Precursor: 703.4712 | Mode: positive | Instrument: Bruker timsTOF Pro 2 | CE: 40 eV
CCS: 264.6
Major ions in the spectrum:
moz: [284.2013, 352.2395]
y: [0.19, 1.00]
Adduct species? [2M+H]+. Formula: C22H29N3O. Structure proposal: CC1CCN(C(=O)c2ccc(Cn3cccn3)cc2)CC12CCCCC2.
